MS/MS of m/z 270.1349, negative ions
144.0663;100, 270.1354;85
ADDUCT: [M-H]-
CANDIDATE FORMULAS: C9H17F4N5 (+0.6 ppm), C13H21NO5 (+0.8 ppm), C10H22FNO6 (-3.5 ppm), C14H22FNOS (+5.8 ppm); 13 CHNOPSFCl formulas within 10 ppm
FORMULA: C13H21NO5
FRAGMENTS: 144.0663 C6H10NO3-
SMILES: CC1CN(C(=O)CC2CCCCO2)CC(C(=O)O)O1
INSTRUMENT: Bruker timsTOF Pro 2
COLLISION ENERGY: 20 eV
CCS: 163.3
